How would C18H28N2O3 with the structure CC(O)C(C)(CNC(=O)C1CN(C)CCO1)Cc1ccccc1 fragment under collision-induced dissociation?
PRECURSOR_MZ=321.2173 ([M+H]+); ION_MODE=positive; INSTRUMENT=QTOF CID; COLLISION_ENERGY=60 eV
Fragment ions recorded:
100.076 100; 91.055 48; 117.070 37; 70.066 34; 115.055 26; 72.082 16; 129.070 4; 131.085 3; 85.053 3; 130.078 2; 86.061 2; 72.045 2; 98.060 2
CCS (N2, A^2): 183.2
